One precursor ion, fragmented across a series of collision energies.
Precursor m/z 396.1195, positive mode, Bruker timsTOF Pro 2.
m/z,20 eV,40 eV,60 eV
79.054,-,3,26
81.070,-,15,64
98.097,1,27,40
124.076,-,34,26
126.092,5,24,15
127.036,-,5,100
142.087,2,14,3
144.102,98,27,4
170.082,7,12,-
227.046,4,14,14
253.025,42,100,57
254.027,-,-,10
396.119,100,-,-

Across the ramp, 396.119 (C18H20F2N3O3S+) is the base peak at the low end and 127.036 (C7H5F2+) at the high end.
Ionized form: [M+H]+. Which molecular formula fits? C18H19F2N3O3S. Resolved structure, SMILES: CC1CN(C(=O)Nc2ncc(Cc3ccc(F)c(F)c3)s2)CCC1C(=O)O.
